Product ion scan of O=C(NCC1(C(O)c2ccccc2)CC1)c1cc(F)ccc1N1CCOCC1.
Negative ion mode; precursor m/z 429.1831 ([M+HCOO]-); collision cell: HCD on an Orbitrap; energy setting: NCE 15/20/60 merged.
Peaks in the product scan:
[41.9981,6](CNO-)  [44.9978,33]  [111.0246,24]  [124.0562,2](C7H7FN-)  [130.0418,10](C9H6O-)  [136.0562,11](C8H7FN-)  [145.0653,4](C10H9O-)  [383.1776,100](C22H24FN2O3-)
